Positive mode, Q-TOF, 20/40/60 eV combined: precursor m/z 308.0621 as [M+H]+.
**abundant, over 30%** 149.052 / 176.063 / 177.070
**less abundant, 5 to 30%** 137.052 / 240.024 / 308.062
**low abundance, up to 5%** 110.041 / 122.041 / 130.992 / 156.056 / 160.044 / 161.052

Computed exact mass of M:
307.0539
Proposed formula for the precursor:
C12H11FN5O2S+
What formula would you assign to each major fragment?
240.024 C9H7FN3O2S+, 176.063 C9H7FN3+, 110.041 C6H5FN+
Ion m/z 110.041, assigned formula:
C6H5FN+
Anyone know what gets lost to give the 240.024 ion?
C3H4N2
Which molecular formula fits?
C12H10FN5O2S
double_bond_equivalents:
10
What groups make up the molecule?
aniline nitrogen, sulfonamide, benzene ring, pyrazole, aryl fluoride
Can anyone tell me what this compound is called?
N-[5-fluoro-2-(1H-pyrazol-1-yl)phenyl]-1H-pyrazole-4-sulfonamide
Canonical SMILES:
O=S(=O)(Nc1cc(F)ccc1-n1cccn1)c1cn[nH]c1
